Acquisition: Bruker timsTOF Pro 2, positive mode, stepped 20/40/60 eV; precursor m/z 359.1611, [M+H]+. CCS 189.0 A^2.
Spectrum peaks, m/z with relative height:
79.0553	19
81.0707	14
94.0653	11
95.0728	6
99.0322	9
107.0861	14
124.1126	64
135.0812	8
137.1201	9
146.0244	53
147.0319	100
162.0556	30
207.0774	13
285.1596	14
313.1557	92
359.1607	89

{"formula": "C19H22N2O5", "smiles": "COc1cc(C#N)ccc1OCC(=O)N1C(C(=O)O)CC2CCCCC21"}
